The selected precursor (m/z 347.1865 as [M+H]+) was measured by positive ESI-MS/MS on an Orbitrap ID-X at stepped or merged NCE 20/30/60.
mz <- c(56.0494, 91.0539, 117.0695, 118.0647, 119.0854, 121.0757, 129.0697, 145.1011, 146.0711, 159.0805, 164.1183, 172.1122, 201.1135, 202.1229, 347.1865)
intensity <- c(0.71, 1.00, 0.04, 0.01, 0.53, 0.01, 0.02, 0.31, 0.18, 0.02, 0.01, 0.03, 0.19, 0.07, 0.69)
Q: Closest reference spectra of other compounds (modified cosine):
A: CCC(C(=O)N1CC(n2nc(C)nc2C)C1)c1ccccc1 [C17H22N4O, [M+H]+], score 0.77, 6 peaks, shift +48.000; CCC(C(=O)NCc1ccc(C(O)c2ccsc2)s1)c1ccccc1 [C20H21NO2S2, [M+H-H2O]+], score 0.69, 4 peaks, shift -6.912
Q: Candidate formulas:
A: C21H22N4O (-0.4 ppm), C15H27ClF4N2 (-1.9 ppm), C9H25F2N8O2P (-4.0 ppm), C18H28F2O2S (+4.1 ppm); 23 CHNOPSFCl formulas within 5 ppm
Q: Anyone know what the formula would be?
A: C21H22N4O
Q: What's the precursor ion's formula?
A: C21H23N4O+
Q: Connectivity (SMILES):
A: CCC(C(=O)N1CC(n2cc(-c3ccccc3)nn2)C1)c1ccccc1
